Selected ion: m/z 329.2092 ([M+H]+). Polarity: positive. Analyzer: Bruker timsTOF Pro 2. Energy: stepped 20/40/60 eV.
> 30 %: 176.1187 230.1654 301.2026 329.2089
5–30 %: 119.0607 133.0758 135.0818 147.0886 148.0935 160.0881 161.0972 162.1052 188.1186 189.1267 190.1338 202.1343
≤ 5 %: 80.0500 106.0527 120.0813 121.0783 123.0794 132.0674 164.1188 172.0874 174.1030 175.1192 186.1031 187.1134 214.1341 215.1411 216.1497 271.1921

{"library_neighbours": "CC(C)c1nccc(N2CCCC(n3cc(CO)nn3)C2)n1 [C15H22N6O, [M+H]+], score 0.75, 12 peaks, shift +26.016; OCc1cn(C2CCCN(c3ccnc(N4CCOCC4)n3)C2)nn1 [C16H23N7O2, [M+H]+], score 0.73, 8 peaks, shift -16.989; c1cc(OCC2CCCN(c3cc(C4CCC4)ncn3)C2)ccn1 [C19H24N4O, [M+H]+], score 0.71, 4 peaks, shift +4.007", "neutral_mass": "328.2012", "formula": "C17H24N6O", "fragments": "230.1654 C14H20N3+, 202.1343 C12H16N3+, 190.1338 C11H16N3+, 188.1186 C11H14N3+, 176.1187 C10H14N3+", "smiles": "Cc1cc(N2CCCC(n3cc(CO)nn3)C2)nc(CC2CC2)n1"}
